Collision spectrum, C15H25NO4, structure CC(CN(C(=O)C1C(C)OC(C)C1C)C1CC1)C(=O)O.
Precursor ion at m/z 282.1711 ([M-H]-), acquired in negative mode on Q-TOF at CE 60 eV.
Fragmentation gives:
80.028  40 C5H4O- / 82.030  34 C4H4NO- / 87.046  19 C4H7O2- / 93.034  15 C6H5O- / 95.050  100 C6H7O- / 97.066  30 C6H9O- / 107.039  23 C6H5NO- / 109.053  36 C6H7NO- / 120.067  16 / 123.081  15 C8H11O- / 124.075  14 C7H10NO- / 125.095  65 C8H13O- / 136.075  35 C8H10NO- / 152.108  36 C9H14NO- / 178.123  19 C11H16NO- / 196.135  14 C11H18NO2-
Collision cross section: 169.4
